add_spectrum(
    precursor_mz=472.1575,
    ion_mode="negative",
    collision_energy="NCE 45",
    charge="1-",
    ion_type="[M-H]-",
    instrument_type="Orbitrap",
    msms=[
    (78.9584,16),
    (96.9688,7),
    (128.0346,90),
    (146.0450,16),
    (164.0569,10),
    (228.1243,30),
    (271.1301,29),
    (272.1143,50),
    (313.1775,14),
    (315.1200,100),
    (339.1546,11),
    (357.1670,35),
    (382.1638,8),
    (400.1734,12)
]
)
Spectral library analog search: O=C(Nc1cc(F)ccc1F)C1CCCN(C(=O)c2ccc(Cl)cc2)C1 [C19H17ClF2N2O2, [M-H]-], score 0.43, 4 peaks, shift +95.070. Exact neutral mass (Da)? 473.1659. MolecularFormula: C20H23N7O7. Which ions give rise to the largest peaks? 400.1734 C18H22N7O4-, 382.1638 C18H20N7O3-, 357.1670 C17H21N6O3-, 146.0450 C5H8NO4-, 128.0346 C5H6NO3-. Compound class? Pterins and derivatives. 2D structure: Nc1nc(=O)c2c([nH]1)NCC(CNc1ccc(C(=O)NC(CCC(=O)O)C(=O)O)cc1)N2C=O. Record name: Calcium levofolinate.
